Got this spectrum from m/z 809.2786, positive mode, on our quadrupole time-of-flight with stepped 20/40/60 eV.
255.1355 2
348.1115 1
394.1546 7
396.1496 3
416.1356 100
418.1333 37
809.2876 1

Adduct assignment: [2M+Na]+
Monoisotopic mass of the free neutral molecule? 393.1455
Give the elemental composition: C19H24ClN3O4
Groups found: amide, lactam, carbamate, benzene ring, piperidine, aryl chloride
Compound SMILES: CCOC(=O)NC1CCCN(C(=O)C2CC(=O)N(c3ccc(Cl)cc3)C2)C1
